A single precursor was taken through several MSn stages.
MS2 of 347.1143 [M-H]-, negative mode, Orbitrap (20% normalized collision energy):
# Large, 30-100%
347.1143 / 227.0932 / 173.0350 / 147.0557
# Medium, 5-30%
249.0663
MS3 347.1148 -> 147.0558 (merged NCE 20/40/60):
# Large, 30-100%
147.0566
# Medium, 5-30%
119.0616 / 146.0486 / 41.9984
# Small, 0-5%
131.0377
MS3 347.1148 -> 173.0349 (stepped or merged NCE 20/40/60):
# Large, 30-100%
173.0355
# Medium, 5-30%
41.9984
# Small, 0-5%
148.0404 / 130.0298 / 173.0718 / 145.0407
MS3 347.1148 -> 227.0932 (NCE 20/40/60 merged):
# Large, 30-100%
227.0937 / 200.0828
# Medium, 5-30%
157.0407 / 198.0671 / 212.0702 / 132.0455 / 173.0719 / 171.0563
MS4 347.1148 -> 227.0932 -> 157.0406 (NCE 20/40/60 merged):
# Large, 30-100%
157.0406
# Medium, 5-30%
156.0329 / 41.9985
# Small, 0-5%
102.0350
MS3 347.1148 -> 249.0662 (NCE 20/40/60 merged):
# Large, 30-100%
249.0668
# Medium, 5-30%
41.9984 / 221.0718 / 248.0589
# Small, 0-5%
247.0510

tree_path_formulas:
C19H15N4O3- -(C11H8N2O2)-> C8H7N2O-
C19H15N4O3- -(C10H10N2O)-> C9H5N2O2-
C19H15N4O3- -(C4H6N2O)-> C15H9N2O2-
Chemical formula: C19H16N4O3
Structure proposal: Cn1cc(Oc2ccccc2C(=O)Nc2ccc3c(c2)CC(=O)N3)cn1
